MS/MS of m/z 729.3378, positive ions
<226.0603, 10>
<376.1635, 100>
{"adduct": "[2M+Na]+", "formula": "C20H23N3O3", "fragments": "376.1635 C20H23N3NaO3+", "smiles": "Cc1ccnc2c1NC(=O)CN2C(=O)COc1ccccc1C(C)(C)C", "name": "4-[2-(2-tert-butylphenoxy)acetyl]-8-methyl-1H,2H,3H,4H-pyrido[2,3-b]pyrazin-2-one", "instrument": "Bruker timsTOF Pro 2", "collision_energy": "40 eV", "ccs": "266.9"}
